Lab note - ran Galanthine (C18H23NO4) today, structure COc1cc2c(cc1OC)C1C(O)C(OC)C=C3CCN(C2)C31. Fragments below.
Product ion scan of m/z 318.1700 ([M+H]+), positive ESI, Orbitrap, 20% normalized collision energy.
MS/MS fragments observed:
tall (above 30% of base peak):
318.1700
medium (5-30%):
286.1442
short (below 5%):
193.0861, 268.1334
